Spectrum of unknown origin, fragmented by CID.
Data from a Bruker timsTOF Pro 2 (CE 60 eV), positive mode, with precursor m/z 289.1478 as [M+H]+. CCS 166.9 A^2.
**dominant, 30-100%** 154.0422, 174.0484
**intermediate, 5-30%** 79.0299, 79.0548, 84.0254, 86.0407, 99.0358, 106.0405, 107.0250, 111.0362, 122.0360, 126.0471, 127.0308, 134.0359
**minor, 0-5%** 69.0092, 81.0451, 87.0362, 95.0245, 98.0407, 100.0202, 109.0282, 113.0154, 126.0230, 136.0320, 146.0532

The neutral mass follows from [M+H]+ as 289.1478 - 1.0073 = 288.1405 Da.
Mass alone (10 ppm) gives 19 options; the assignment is C12H18F2N4O2, error +2.6 ppm, RDBE 5.
Sub-formulas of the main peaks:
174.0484 C6H6F2N3O+, loss of C6H13NO
146.0532 C5H6F2N3+, loss of C7H13NO2
109.0282 C6H5O2+, loss of C6H14F2N4
106.0405 C5H4N3+, loss of C7H15F2NO2
95.0245 C4H3N2O+, loss of C8H16F2N2O
69.0092 C2HN2O+, loss of C10H18F2N2O
Interpreted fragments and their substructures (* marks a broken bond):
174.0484 *C(=O)Nc1ccn(CC(F)F)n1
146.0532 *Nc1ccn(CC(F)F)n1
95.0245 *NC(=O)N1CC(*)C1
The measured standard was N-[1-(2,2-difluoroethyl)-1H-pyrazol-3-yl]-3-(2-hydroxypropan-2-yl)azetidine-1-carboxamide (C12H18F2N4O2), SMILES CC(C)(O)C1CN(C(=O)Nc2ccn(CC(F)F)n2)C1.
